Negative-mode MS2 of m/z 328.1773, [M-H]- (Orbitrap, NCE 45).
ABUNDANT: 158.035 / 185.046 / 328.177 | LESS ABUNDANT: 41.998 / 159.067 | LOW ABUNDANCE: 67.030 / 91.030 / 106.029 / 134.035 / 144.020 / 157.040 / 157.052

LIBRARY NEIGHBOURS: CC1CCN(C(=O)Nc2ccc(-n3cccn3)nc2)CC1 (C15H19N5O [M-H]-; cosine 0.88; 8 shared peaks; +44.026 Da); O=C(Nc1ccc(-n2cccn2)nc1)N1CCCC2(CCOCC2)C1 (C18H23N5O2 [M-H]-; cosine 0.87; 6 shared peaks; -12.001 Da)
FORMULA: C17H23N5O2
DIAGNOSTIC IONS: 41.998 = cyanate
RDBE: 9
SMILES: COCC1(C)CCN(C(=O)Nc2ccc(-n3cccn3)nc2)CC1
NAME: 4-(methoxymethyl)-4-methyl-N-[6-(1H-pyrazol-1-yl)pyridin-3-yl]piperidine-1-carboxamide
